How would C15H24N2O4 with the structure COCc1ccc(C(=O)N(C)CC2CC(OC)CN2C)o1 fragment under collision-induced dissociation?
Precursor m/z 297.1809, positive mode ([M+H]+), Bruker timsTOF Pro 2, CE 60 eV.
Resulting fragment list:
67.0422(8) C4H5N+
68.0502(14) C4H6N+
77.0391(13) C6H5+
79.0549(16) C6H7+
80.0501(62) C5H6N+
81.0578(64) C5H7N+
82.0658(86) C5H8N+
83.0499(8) C5H7O+
84.0816(19) C5H10N+
85.0654(9) C5H9O+
94.0654(84) C6H8N+
96.0810(100) C6H10N+
100.0760(9) C5H10NO+
111.0444(62) C6H7O2+
128.1071(31) C7H14NO+
139.0393(26) C7H7O3+
Collision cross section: 168.8
